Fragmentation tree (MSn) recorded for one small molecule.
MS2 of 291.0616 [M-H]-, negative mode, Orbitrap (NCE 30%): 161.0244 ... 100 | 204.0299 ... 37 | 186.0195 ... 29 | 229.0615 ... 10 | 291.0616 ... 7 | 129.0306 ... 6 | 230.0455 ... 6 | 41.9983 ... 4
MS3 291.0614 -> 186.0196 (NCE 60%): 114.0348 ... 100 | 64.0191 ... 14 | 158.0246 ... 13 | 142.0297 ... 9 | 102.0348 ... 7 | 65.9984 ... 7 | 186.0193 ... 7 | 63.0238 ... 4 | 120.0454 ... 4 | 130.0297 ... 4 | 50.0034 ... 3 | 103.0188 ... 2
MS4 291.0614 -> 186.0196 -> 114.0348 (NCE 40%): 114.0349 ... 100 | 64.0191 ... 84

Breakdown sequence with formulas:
C13H11N2O6- -(C3H7NO3)-> C10H4NO3-
So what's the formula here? C13H12N2O6
Proposed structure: NC(CNC(=O)c1cc2ccc(O)cc2oc1=O)C(=O)O
Assigned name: HADA
